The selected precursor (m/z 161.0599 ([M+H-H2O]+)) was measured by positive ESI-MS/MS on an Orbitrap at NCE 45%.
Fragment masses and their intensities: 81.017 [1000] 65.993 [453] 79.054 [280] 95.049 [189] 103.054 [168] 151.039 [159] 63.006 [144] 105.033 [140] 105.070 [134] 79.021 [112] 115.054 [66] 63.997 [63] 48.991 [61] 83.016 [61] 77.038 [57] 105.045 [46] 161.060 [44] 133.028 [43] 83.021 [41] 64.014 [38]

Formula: C10H10O3
Smiles: CC1Cc2cccc(C(=O)O)c2O1
